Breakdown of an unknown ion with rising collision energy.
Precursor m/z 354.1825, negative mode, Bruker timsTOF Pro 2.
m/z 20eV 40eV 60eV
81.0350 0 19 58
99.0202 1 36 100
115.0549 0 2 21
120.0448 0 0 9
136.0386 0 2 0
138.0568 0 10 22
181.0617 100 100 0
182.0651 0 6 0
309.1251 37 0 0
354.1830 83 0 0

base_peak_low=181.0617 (C8H9N2O3-); base_peak_high=99.0202 (C3H3N2O2-)
ADDUCT	[M-H]-
FORMULA	C20H25N3O3
SMILES	c12ccccc1CC(CNC(=O)CNC(=O)c1ccoc1C)(N(C)C)C2
